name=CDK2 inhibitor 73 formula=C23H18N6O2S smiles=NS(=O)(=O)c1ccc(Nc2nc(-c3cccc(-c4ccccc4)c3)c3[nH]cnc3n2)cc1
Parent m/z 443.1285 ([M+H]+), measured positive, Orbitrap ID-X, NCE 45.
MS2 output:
362.1398=1.000 = C23H16N5+, 378.1352=0.396, 443.1282=0.112 = C23H19N6O2S+, 363.1470=0.035 = C23H17N5+
